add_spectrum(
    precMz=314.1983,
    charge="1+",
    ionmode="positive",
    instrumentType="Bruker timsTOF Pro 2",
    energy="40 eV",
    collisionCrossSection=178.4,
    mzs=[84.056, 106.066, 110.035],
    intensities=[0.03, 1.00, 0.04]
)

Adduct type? [M+H]+
What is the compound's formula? C17H23N5O
What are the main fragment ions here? 110.035 C4H4N3O+; 106.066 C7H8N+; 84.056 C3H6N3+
Predicted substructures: urea, pyridine, pyrazole
Compound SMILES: O=C(NCC1CCCC1)Nc1ccn(CCc2ccncc2)n1
